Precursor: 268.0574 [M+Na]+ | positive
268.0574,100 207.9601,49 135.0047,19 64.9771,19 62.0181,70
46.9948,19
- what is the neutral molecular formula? C13H11NO4
- Which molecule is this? 2-(furan-2-amido)-3-methylbenzoic acid
- Annotation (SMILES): Cc1cccc(C(=O)O)c1NC(=O)c1ccco1
- Which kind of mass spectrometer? Orbitrap ID-X
- Energy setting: merged NCE 20/30/60
